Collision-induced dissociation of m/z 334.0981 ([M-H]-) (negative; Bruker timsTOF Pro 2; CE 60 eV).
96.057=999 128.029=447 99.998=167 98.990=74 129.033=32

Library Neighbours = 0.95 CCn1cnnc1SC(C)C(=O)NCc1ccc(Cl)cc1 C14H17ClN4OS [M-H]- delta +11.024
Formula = C14H17N5O3S
Smiles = CCn1cnnc1SCCC(=O)Nc1cccc([N+](=O)[O-])c1C
